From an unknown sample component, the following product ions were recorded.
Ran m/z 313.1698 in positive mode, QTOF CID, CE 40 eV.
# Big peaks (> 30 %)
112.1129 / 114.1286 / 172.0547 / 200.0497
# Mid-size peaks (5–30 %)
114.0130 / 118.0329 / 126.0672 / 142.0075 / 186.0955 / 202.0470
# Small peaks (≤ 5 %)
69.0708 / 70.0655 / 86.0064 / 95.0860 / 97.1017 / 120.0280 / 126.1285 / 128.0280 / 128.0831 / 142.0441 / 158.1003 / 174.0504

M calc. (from [M+H]+): 313.1698 - 1.0073 = 312.1625 Da
formula_candidates=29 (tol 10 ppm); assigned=C14H24N4O2S; error=+1.7 ppm; rdbe=5
My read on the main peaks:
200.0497 C7H10N3O2S+, loss of C7H15N
186.0955 C9H16NOS+, loss of C5H9N3O
172.0547 C6H10N3OS+, loss of C8H15NO
142.0075 C4H4N3OS+, loss of C10H21NO
126.0672 C5H8N3O+, loss of C9H17NOS
118.0329 C4H8NOS+, loss of C10H17N3O
114.1286 C7H16N+, loss of C7H9N3O2S
114.0130 C3H4N3S+, loss of C11H21NO2
112.1129 C7H14N+, loss of C7H11N3O2S
Parts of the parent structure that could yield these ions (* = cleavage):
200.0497 *C(=O)CSc1nncn1CCOC
186.0955 *SCC(=O)N1C(C)CCCC1C
172.0547 *CSc1nncn1CCOC
126.0672 *c1nncn1CCOC
Structure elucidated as COCCn1cnnc1SCC(=O)N1C(C)CCCC1C; its formula is C14H24N4O2S.
